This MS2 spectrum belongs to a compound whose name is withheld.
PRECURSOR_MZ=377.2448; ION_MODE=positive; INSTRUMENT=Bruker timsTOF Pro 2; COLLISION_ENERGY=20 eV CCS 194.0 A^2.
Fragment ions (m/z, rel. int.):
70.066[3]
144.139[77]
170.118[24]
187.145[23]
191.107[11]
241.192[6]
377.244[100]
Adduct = [M+H]+
Neutral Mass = 376.2362
Precursor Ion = C21H33N2O4+
Fragments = 241.192 C13H25N2O2+; 191.107 C12H15O2+; 187.145 C9H19N2O2+; 170.118 C9H16NO2+; 144.139 C8H18NO+
Diagnostic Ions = 70.066 = pyrrolinium (proline/pyrrolidine immonium)
Formula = C21H32N2O4
Rdbe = 7
Groups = urea; benzene ring; pyrrolidine
Smiles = CC(C)COC1CCN(C(=O)NCC(C)(C)c2ccc3c(c2)OCCO3)C1
Name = N-[2-(2,3-dihydro-1,4-benzodioxin-6-yl)-2-methylpropyl]-3-(2-methylpropoxy)pyrrolidine-1-carboxamide
